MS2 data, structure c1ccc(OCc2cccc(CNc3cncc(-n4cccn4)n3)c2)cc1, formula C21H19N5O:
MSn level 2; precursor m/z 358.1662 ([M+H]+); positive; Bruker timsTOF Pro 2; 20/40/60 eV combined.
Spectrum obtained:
Large [30-100%]: [264.1254 [C15H14N5+]]
Medium [5-30%]: [91.0547 [C7H7+]; 103.0547 [C8H7+]; 104.0624 [C8H8+]; 105.0700 [C8H9+]; 142.0655; 145.0515 [C7H5N4+]; 169.0767 [C11H9N2+]; 171.0923; 196.0882 [C12H10N3+]; 197.0961 [C14H13O+]; 220.0877; 237.1143; 358.1670 [C21H20N5O+]]
Small [0-5%]: [78.0470 [C6H6+]; 115.0548; 144.0809; 156.0694; 186.0781; 193.0766]
CCS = 181.3
